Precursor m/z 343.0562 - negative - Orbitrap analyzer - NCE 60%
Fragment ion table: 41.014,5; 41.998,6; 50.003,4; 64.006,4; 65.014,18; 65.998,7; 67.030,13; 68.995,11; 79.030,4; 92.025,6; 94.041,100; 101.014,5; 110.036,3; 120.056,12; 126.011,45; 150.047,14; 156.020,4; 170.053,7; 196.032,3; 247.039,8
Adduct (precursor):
[M-H]-
Provide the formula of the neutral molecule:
C14H12ClF3N4O
Which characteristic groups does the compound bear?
amide, benzene ring, pyrazole, trifluoromethyl, aryl chloride
Top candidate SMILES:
O=C(Nc1ccc(Cl)cc1)c1cnn2c1NCCC2C(F)(F)F
